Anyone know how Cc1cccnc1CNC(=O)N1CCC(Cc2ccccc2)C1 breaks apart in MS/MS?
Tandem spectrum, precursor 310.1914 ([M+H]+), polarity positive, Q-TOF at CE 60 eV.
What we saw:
65.039|2 [C5H5+]
77.039|16 [C6H5+]
78.034|3 [C5H4N+]
79.055|21 [C6H7+]
91.055|19 [C7H7+]
105.070|2 [C8H9+]
106.066|100 [C7H8N+]
115.055|5 [C9H7+]
117.070|8 [C9H9+]
149.071|4 [C8H9N2O+]
CCS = 179.6
